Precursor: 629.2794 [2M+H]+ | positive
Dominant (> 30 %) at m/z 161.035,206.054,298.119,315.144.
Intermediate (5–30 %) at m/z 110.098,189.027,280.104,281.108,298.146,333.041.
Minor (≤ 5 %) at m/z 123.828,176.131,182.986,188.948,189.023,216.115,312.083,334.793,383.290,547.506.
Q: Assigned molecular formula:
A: C14H17F3N4O
Q: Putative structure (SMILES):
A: Cc1cc(C(F)(F)F)nc(C(=O)N2CC(N)C3(CCC3)C2)n1
Q: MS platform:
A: Bruker timsTOF Pro 2
Q: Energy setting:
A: 60 eV
Q: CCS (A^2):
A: 229.8
